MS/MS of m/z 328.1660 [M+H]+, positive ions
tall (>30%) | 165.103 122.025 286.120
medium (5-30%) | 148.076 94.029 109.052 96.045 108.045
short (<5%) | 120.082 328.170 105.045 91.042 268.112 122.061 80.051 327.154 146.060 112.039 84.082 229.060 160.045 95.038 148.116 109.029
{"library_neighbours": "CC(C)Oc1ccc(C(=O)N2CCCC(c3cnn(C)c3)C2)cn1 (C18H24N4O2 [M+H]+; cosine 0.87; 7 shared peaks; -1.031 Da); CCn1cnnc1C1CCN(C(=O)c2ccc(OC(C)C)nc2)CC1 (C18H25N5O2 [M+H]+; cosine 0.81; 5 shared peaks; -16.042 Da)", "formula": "C18H21N3O3", "fragments": "286.120 C15H16N3O3+; 165.103 C9H13N2O+; 148.076 C9H10NO+; 122.025 C6H4NO2+; 94.029 C5H4NO+", "smiles": "CC(C)Oc1cc(CN(C(=O)c2cccnc2O)C2CC2)ccn1", "name": "N-cyclopropyl-2-hydroxy-N-{[2-(propan-2-yloxy)pyridin-4-yl]methyl}pyridine-3-carboxamide", "instrument": "Bruker timsTOF Pro 2", "collision_energy": "20/40/60 eV combined", "ccs": "175.7"}
